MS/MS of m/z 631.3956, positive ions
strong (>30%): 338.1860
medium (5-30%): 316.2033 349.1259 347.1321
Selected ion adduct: [2M+H]+. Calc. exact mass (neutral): 315.1947. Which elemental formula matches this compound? C18H25N3O2. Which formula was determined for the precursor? C36H51N6O4+. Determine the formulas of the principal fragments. 316.2033 C18H26N3O2+. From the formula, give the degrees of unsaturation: 8. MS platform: Bruker timsTOF Pro 2. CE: 20 eV. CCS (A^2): 246.6.
